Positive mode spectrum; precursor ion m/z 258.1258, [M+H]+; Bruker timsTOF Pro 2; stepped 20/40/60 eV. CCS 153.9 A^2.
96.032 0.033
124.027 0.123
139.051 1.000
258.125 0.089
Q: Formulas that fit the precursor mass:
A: C11H16FN3O3 (+3.7 ppm), C8H21Cl2N5 (+4.4 ppm), C19H15N (-7.5 ppm), C8H20FN3O3S (-9.4 ppm); 17 CHNOPSFCl formulas within 10 ppm
Q: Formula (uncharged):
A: C11H16FN3O3
Q: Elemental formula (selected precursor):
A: C11H17FN3O3+
Q: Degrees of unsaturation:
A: 5
Q: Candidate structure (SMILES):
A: COc1cc(C(=O)N2CCOC(CF)C2)nn1C
